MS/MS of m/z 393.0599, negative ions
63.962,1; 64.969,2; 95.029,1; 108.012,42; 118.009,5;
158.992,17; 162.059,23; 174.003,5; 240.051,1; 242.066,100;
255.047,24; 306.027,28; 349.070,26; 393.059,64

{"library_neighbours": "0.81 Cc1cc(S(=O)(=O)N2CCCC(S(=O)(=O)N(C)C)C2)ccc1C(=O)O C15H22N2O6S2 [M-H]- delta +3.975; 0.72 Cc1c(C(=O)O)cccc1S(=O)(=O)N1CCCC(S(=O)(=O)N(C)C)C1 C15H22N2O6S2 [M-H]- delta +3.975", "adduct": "[M-H]-", "formula": "C14H19FN2O6S2", "fragments": "349.070 C13H18FN2O4S2-; 306.027 C11H13FNO4S2-; 255.047 C7H15N2O4S2-; 242.066 C11H13FNO2S-; 174.003 C6H5FNO2S-; 162.059 C6H12NO2S-; 158.992 C6H4FO2S-; 108.012 C2H6NO2S-", "smiles": "C1C(S(=O)(=O)N(C)C)CCCN1S(=O)(=O)c1cc(F)cc(C(=O)O)c1", "instrument": "Bruker timsTOF Pro 2", "collision_energy": "stepped 20/40/60 eV", "ccs": "189.3"}
